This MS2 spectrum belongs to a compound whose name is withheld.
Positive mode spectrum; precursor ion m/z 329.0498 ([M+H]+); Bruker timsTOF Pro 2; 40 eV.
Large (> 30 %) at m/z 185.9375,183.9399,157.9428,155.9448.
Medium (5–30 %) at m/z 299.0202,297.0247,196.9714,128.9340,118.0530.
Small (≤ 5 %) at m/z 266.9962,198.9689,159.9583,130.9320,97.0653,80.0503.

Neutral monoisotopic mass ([M+H]+): 329.0498 - 1.0073 = 328.0425 Da
The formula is C13H17BrN2O3 (+0.8 ppm, RDBE 6).
Fragment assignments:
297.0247 C12H14BrN2O2+, loss of methanol (CH4O)
196.9714 C7H6BrN2+, loss of C6H12O3
183.9399 C6H3BrNO+, loss of C7H15NO2
155.9448 C5H3BrN+, loss of C8H15NO3
118.0530 C7H6N2+, loss of C6H12BrO3
97.0653 C6H9O+, loss of C7H9BrN2O2
Assign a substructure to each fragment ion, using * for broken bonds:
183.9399 *C(=O)c1ccncc1Br
155.9448 *c1ccncc1Br
Final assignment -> 3-bromo-4-[(2S,4R)-4-methoxy-2-(methoxymethyl)pyrrolidine-1-carbonyl]pyridine, C13H17BrN2O3, COCC1CC(OC)CN1C(=O)c1ccncc1Br
